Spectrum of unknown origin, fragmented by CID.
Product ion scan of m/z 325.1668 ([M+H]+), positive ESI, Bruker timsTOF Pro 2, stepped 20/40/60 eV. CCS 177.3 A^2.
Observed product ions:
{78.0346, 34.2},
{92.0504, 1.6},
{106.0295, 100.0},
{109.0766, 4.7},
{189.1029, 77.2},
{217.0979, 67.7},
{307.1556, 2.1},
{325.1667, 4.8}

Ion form [M+H]+; neutral M computed as 325.1668 - 1.0073 = 324.1595.
Elemental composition C18H20N4O2 (+2.8 ppm, RDBE 11), picked from 33 formulas within 10 ppm.
Interpreting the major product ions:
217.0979 C12H13N2O2+, loss of C6H8N2
189.1029 C11H13N2O+, loss of C7H8N2O
109.0766 C6H9N2+, loss of C12H12N2O2
106.0295 C6H4NO+, loss of C12H17N3O
78.0346 C5H4N+, loss of C13H17N3O2
Note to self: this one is Cc1cccnc1NC(=O)C1CCCCN1C(=O)c1cccnc1, C18H20N4O2.
